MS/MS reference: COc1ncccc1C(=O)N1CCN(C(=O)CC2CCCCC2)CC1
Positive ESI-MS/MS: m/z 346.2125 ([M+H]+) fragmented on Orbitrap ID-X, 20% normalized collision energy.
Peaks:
strong (>30%): 136.0393 [C7H6NO2+] 222.1238 [C11H16N3O2+]
medium (5-30%): 97.1011 [C7H13+] 346.2123 [C19H28N3O3+]
weak (<5%): 125.0960 [C8H13O+]
